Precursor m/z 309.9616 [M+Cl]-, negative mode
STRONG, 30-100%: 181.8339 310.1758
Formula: C8H10IN3
Instrument: Orbitrap ID-X
Collision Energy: 20% (normalized)
